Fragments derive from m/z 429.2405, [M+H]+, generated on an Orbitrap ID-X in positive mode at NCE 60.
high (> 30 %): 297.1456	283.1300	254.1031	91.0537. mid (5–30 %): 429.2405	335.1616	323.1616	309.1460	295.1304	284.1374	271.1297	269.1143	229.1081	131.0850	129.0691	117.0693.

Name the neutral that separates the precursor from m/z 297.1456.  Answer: C10H12
Do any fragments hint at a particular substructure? 91.0537 = benzyl/tropylium
Neutral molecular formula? C25H28N6O
Total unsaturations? 15
Groups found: methoxy, aniline nitrogen, benzene ring, piperidine, pyrazole, pyrimidine
Which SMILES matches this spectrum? COc1ccc(Nc2nc(N3CCC(Cc4ccccc4)CC3)nc3c2cnn3C)cc1
